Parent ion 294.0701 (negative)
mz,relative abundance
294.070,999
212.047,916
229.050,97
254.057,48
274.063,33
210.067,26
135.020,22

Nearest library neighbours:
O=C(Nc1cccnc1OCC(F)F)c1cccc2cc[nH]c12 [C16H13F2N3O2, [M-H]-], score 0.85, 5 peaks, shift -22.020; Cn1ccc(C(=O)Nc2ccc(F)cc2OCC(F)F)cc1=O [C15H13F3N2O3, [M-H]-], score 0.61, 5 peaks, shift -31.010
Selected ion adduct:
[M-H]-
Monoisotopic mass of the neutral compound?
295.0768
Formula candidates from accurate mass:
C14H15FNO3P (+0.1 ppm), C13H11F2N3O3 (+1.8 ppm), C10H18ClF4NS (-3.7 ppm); 42 CHNOPSFCl formulas within 10 ppm
What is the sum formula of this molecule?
C13H11F2N3O3
Molecular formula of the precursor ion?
C13H10F2N3O3-
Which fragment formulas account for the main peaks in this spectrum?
274.063 C13H9FN3O3-, 254.057 C13H8N3O3-, 229.050 C11H7N3O3-, 212.047 C11H6N3O2-
Which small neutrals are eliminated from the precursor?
FH (hydrogen fluoride) to 274.063
Proposed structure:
O=C(Nc1cccnc1OCC(F)F)c1ncccc1O
Which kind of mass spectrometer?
Bruker timsTOF Pro 2
Energy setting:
20 eV
Collision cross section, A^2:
160.5
